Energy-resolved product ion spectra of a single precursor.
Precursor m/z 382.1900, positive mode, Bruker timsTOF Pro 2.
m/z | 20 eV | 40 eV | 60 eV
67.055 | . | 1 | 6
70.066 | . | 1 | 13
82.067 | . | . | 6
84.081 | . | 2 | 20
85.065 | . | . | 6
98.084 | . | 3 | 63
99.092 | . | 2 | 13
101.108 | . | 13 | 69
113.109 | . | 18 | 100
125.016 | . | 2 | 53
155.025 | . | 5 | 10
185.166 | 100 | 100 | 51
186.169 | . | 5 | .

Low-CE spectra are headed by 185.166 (C10H21N2O+); high-CE spectra are headed by 113.109 (C6H13N2+).
Ionization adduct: [M+H]+. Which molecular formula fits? C19H28ClN3O3. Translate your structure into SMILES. COc1ccc(Cl)cc1CNC(=O)N1CCN(C2CCOCC2)CC1C.
